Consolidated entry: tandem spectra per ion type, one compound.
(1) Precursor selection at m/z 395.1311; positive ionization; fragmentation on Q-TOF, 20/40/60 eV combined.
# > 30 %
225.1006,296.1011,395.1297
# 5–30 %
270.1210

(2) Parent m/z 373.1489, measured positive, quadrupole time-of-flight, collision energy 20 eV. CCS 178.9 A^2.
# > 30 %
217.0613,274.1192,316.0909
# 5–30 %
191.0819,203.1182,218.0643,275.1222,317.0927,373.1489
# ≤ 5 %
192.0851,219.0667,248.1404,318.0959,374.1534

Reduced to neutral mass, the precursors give 372.1419 from 395.1311 as [M+Na]+, 372.1416 from 373.1489 as [M+H]+.
FORMULA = C16H19F3N4O3
FRAGMENTS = from the [M+Na]+ precursor, 296.1011 C14H15N3NaO3+
SMILES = Cc1ccc(C(=O)NC2CC2)cc1NCC(=O)NC(=O)NCC(F)(F)F
